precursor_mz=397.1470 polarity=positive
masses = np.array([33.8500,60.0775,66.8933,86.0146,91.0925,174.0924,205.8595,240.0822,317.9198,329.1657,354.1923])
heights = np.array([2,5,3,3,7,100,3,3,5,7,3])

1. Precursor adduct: [M+H]+
2. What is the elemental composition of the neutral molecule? C21H18F2N4O2
3. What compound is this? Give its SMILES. CC(NC(=O)c1ccn(-c2ccc(F)cc2F)n1)c1ccc2c(c1)CCC(=O)N2
4. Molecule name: 1-(2,4-difluorophenyl)-N-[1-(2-oxo-1,2,3,4-tetrahydroquinolin-6-yl)ethyl]-1H-pyrazole-3-carboxamide
5. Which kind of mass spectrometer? Bruker timsTOF Pro 2
6. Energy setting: 20 eV
7. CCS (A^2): 293.1
